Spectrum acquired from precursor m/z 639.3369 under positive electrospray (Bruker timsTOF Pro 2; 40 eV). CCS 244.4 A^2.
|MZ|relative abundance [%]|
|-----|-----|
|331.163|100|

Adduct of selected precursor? [2M+Na]+. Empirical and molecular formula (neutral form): C16H24N2O4.
